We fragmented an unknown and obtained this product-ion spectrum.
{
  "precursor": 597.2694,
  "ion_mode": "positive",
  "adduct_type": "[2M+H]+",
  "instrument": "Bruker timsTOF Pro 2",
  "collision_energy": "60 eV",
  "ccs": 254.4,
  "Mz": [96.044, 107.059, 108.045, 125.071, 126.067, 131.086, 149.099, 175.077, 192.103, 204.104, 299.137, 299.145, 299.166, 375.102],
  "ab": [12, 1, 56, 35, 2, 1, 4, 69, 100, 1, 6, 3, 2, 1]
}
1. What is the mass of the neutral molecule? 298.1317
2. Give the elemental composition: C17H18N2O3
3. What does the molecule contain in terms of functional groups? amide, phenol, benzene ring, pyridine
4. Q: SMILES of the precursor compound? O=C(NCc1ccc(O)nc1)c1ccc2c(c1O)CCCC2
